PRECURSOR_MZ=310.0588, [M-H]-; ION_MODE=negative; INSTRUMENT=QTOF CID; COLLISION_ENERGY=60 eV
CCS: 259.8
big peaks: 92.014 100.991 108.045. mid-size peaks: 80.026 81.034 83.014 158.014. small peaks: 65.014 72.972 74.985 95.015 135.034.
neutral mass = 311.0673
precursor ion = C13H13ClN3O4-
fragments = 158.014 C5H5ClN3O-, 100.991 C3H2ClN2-, 95.015 C5H3O2-, 81.034 C5H5O-, 65.014 C3HN2-
formula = C13H14ClN3O4
rdbe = 8
groups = ester; amide; methoxy; furan; pyrazole; aryl chloride
smiles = COC(=O)c1cc(CN(C)C(=O)c2[nH]ncc2Cl)oc1C
